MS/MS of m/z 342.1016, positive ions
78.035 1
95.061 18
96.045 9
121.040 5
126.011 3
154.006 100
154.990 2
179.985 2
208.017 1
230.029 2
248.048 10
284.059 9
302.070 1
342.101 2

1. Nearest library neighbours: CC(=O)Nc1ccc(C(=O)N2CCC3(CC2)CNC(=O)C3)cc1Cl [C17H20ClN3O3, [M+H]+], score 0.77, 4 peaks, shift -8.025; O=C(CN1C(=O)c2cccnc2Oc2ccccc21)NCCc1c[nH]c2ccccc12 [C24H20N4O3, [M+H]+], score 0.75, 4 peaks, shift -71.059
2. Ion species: [M+H]+
3. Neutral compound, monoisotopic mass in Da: 341.0931
4. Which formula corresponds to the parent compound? C18H16ClN3O2
5. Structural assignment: C#CCCCC(=O)Nc1ccc(C(=O)Nc2cccnc2)c(Cl)c1
6. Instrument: Bruker timsTOF Pro 2
7. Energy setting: 40 eV
8. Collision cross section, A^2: 193.2
